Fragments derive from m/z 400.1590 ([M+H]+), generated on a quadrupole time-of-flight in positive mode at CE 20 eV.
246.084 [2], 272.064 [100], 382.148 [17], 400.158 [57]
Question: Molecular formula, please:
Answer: C20H19F2N5O2
Question: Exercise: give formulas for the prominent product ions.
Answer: 382.148 C20H18F2N5O+, 272.064 C14H8F2N3O+
Question: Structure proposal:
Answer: C1(=O)CC(CNC(=O)c2cnn3c(C(F)F)cc(-c4ccccc4)nc23)CCN1
